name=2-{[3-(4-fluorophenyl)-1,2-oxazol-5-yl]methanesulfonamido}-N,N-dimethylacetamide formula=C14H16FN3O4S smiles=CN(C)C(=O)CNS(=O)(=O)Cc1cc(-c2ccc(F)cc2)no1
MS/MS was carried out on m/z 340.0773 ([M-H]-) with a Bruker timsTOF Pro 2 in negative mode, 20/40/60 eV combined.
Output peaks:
{"msms": [[63.962, 3, "O2S-"], [95.030, 7, "C6H4F-"], [121.045, 23], [149.041, 5], [164.026, 3], [176.052, 100, "C10H7FNO-"], [240.014, 9, "C10H7FNO3S-"], [340.077, 77, "C14H15FN3O4S-"]]}
